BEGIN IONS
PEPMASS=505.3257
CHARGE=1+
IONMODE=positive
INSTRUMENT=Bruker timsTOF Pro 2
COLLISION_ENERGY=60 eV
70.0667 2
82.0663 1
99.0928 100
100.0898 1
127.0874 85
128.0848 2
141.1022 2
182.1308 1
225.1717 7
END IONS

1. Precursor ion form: [2M+H]+
2. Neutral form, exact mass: 252.1586
3. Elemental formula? C12H20N4O2
4. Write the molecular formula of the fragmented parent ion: C24H41N8O4+
5. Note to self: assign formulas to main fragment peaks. 225.1717 C11H21N4O+; 127.0874 C6H11N2O+; 99.0928 C5H11N2+
6. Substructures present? lactam; tertiary amine; piperazine
7. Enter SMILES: C1CNC(=O)C(C)N1Cc1nnc(C(C)(C)C)o1
